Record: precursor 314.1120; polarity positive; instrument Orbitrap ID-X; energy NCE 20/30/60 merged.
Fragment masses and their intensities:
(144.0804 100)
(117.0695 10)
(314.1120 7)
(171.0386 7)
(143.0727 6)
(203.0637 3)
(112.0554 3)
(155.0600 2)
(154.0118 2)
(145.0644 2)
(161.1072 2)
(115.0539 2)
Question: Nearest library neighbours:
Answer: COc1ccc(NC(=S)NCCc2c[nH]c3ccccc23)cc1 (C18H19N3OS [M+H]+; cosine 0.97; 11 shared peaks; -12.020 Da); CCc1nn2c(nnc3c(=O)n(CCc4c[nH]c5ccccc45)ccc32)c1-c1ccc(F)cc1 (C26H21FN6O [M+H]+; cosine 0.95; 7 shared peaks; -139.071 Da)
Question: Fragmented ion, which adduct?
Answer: [M+H]+
Question: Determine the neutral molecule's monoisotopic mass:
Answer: 313.1049
Question: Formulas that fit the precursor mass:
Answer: C10H24N3O2PS2 (-0.1 ppm), C17H16FN3S (-0.6 ppm), C14H14F3N3O2 (+2.9 ppm); 25 CHNOPSFCl formulas within 5 ppm
Question: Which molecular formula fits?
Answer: C17H16FN3S
Question: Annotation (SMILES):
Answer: Fc1ccccc1NC(=S)NCCc1c[nH]c2ccccc12
Question: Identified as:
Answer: 1-(2-fluorophenyl)-3-[2-(1H-indol-3-yl)ethyl]thiourea
